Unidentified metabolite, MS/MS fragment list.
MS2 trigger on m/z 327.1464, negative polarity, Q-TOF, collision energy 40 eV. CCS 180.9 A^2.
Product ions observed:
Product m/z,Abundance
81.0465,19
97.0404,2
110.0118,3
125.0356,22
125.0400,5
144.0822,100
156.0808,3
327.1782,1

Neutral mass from [M-H]-: 327.1464 + 1.0073 = 328.1537 Da.
44 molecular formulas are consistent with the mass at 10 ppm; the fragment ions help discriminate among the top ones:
C17H20N4O3 +0.4 ppm, 100%
C10H20N10OS -1.7 ppm, 100%
C11H21N8O2P +3.6 ppm, 100%
C10H17FN10O2 +5.1 ppm, 100%
C13H16N10O +8.6 ppm, 100%
Fragment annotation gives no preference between C17H20N4O3 and C13H16N10O; C17H20N4O3 is the formula (+0.4 ppm, RDBE 10).
Formulas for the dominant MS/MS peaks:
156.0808 C11H10N-, loss of C6H9N3O3
144.0822 C10H10N-, loss of C7H9N3O3
125.0356 C5H5N2O2-, loss of C12H14N2O
81.0465 C4H5N2-, loss of C13H14N2O3
Our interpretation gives 1-methyl-5-{[2-(1,2,3,4-tetrahydroquinolin-2-yl)ethyl]carbamoyl}-1H-pyrazole-3-carboxylic acid (C17H20N4O3): Cn1nc(C(=O)O)cc1C(=O)NCCC1CCc2ccccc2N1
